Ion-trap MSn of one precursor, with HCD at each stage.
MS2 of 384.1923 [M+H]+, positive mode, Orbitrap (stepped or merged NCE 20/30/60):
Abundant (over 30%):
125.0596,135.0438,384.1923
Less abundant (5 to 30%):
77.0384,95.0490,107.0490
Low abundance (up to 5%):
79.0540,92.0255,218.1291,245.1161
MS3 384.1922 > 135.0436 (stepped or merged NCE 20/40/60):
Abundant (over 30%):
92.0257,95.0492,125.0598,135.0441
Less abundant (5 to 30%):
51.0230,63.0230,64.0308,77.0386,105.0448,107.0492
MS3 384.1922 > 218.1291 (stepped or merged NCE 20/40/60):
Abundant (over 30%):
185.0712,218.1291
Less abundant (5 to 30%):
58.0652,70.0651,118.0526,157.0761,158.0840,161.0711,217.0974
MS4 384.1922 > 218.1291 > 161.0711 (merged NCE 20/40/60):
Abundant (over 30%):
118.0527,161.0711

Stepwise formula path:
C21H26N3O4+ -(C13H19N3O2)-> C8H7O2+
C21H26N3O4+ -(C9H10O3)-> C12H16N3O+ -(C3H7N)-> C9H9N2O+
Based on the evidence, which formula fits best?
C21H25N3O4
Structure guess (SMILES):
COC(=O)c1ccc(N2CCN(C)CC2)c(NC(=O)c2cccc(OC)c2)c1
